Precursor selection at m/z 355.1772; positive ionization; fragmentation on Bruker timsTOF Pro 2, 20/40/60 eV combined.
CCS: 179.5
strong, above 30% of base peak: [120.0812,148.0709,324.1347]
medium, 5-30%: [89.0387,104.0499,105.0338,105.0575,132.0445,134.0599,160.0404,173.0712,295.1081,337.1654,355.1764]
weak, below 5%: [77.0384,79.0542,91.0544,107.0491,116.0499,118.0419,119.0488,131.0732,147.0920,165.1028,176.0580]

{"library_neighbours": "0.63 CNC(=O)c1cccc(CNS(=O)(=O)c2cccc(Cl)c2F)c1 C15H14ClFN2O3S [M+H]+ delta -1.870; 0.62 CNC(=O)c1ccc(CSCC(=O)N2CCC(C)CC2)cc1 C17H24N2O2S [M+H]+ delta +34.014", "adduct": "[M+H]+", "formula": "C19H22N4O3", "precursor_ion": "C19H23N4O3+", "fragments": "324.1347 C18H18N3O3+; 295.1081 C17H15N2O3+; 173.0712 C10H9N2O+; 160.0404 C9H6NO2+; 134.0599 C8H8NO+; 120.0812 C8H10N+; 105.0575 C7H7N+; 89.0387 C7H5+", "diagnostic_ions": "105.0338 = benzoyl", "smiles": "CNC(=O)c1ccc(CNC(=O)NCc2ccc(C(=O)NC)cc2)cc1"}
